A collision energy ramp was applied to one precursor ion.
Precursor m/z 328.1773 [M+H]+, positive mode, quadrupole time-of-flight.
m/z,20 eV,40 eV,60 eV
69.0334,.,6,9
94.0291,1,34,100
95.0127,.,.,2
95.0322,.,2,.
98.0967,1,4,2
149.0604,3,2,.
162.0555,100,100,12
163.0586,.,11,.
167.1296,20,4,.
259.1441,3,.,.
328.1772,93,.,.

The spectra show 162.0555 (C9H8NO2+) as the strongest signal at low energy, with 94.0291 (C5H4NO+) taking its place at high energy.
{"formula": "C17H21N5O2", "smiles": "Cc1oc(-c2ccco2)nc1CN1CCCC(Cn2cncn2)C1"}
